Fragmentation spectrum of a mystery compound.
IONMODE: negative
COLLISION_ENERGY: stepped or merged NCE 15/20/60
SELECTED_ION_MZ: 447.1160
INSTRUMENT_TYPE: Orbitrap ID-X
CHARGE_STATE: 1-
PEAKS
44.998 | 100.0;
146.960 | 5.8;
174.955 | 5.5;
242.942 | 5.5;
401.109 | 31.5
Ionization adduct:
[M+HCOO]-
Candidate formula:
C21H23ClN2O2S
Elucidated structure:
CSc1ccc(CNC(=O)C2CCCN(C(=O)c3ccccc3Cl)C2)cc1
Name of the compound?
1-(2-CHLOROBENZOYL)-N-{[4-(METHYLSULFANYL)PHENYL]METHYL}PIPERIDINE-3-CARBOXAMIDE
